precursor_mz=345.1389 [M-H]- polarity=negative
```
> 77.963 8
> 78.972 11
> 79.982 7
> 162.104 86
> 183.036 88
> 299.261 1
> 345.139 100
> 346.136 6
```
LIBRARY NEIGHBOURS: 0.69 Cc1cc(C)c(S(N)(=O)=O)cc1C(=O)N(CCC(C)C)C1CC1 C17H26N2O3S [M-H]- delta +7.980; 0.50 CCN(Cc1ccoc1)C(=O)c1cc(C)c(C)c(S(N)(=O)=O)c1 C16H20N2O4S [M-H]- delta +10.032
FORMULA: C17H22N4O2S
FRAGMENTS: 162.104 C9H12N3-; 79.982 H2NO2S-; 78.972 HNO2S-
SMILES: C1CCCc2nc(C)nc(NCc3ccc(S(N)(=O)=O)c(C)c3)c21
INSTRUMENT: Bruker timsTOF Pro 2
COLLISION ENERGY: 40 eV
CCS: 208.2
